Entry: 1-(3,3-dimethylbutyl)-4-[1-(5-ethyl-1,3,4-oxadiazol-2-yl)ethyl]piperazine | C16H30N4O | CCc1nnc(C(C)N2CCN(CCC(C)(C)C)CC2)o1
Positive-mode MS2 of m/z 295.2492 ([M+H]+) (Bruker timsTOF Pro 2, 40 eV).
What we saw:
mz[84.081]=66  mz[97.076]=3  mz[112.100]=11  mz[126.115]=4  mz[140.144]=47  mz[141.139]=40  mz[168.163]=5  mz[182.178]=3  mz[197.202]=100
CCS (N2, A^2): 175.6
